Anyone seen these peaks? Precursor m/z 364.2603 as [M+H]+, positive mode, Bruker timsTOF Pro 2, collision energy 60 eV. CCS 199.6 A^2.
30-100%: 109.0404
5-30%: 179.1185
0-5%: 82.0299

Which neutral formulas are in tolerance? C20H33N3O3 (+2.3 ppm), C18H35F2N3S (+2.9 ppm), C13H30FN9O2 (+6.5 ppm), C20H36ClF2N (+7.1 ppm); 18 CHNOPSFCl formulas within 10 ppm
Formula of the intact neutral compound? C20H33N3O3
Write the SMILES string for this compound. Cc1c(C(=O)NCC2CCC3(CCOCC3)C2O)cnn1CCC(C)C
